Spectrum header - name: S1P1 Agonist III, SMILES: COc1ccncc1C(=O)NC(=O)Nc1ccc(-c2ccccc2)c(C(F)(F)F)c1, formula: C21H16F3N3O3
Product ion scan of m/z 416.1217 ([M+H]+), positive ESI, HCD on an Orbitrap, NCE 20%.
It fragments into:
BIG PEAKS, above 30% of base peak: [153.066 [C7H9N2O2+]]
MID-SIZE PEAKS, 5-30%: [179.045 [C8H7N2O3+]]
